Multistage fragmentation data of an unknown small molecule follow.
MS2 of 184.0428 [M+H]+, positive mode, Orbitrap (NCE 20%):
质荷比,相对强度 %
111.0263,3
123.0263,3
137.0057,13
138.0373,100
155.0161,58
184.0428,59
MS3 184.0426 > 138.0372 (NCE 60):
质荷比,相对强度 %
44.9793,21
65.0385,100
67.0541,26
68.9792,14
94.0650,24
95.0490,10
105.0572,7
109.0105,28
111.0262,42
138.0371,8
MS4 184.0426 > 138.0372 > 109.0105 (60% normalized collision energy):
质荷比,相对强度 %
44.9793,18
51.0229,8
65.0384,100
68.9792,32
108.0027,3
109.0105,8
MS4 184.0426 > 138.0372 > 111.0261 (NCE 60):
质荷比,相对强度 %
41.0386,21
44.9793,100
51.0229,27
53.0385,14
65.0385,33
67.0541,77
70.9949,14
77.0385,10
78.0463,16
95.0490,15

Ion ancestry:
C8H10NO2S+ -(CH2O2)-> C7H8NS+ -(CH3N)-> C6H5S+
C8H10NO2S+ -(CH2O2)-> C7H8NS+ -(CHN)-> C6H7S+
1. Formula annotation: C8H9NO2S
2. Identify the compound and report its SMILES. O=C(O)C1NCCc2sccc21
